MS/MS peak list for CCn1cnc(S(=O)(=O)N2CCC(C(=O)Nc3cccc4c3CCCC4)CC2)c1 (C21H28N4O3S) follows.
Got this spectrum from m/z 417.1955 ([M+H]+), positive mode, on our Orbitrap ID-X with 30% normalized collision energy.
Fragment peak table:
```
97.076  2 <C5H9N2+>,
110.060  3 <C6H8NO+>,
143.027  3 <C5H7N2OS+>,
145.043  9 <C5H9N2OS+>,
161.037  2 <C5H9N2O2S+>,
176.049  3 <C5H10N3O2S+>,
188.048  19 <C6H10N3O2S+>,
242.096  86 <C10H16N3O2S+>,
270.091  100 <C11H16N3O3S+>,
417.194  11 <C21H29N4O3S+>
```
